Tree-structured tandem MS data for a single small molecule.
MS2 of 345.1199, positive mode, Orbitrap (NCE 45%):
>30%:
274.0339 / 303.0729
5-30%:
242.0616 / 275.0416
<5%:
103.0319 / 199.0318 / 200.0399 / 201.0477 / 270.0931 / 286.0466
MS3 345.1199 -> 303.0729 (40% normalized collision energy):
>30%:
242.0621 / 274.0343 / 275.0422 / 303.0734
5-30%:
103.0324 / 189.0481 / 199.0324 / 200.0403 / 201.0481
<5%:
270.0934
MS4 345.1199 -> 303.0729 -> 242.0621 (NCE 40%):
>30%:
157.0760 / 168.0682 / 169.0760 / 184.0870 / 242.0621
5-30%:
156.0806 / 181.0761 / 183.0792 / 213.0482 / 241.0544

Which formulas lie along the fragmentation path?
C17H21N4S2+ -(C3H6)-> C14H15N4S2+ -(C2H5S)-> C12H10N4S+
Question: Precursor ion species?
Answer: [M+H]+
Question: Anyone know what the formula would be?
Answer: C17H20N4S2
Question: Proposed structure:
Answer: CCn1c(SC(C)C)nnc1-c1cc(-c2ccccc2)sc1N
